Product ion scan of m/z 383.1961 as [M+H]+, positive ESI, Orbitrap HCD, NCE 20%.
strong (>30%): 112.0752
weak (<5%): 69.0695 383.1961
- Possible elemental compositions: C22H26N2O4 (-1.1 ppm), C17H26F4N2O3 (+2.3 ppm), C12H27ClF4N6O (+4.5 ppm); 35 CHNOPSFCl formulas within 5 ppm
- From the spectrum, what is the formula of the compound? C22H26N2O4
- Note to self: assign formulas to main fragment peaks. 112.0752 C6H10NO+, 69.0695 C5H9+
- Output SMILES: O=C(Oc1cccc2c(OC(=O)N3CCCCC3)cccc12)N1CCCCC1
